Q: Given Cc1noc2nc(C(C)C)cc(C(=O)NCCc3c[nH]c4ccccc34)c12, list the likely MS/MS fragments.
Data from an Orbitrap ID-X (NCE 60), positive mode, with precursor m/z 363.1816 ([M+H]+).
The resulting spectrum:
BEGIN PEAKS
(115.0538,50) "C9H7+"
(117.0694,207)
(143.0725,147) "C10H9N+"
(144.0803,999) "C10H10N+"
(155.0598,50) "C10H7N2+"
(204.0763,92) "C10H10N3O2+"
(205.0841,254) "C10H11N3O2+"
(220.1076,214) "C11H14N3O2+"
END PEAKS
